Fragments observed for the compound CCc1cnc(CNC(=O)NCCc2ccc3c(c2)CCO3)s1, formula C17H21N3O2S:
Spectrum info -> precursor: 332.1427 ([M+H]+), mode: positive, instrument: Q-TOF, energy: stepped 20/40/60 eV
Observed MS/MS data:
65.039; 3 (C5H5+) / 99.027; 23 / 126.038; 100 (C6H8NS+) / 128.034; 5 / 143.065; 45 (C6H11N2S+) / 145.061; 3 / 147.081; 16 (C10H11O+) / 164.108; 4 (C10H14NO+) / 169.044; 16 (C7H9N2OS+) / 332.141; 2 (C17H22N3O2S+)
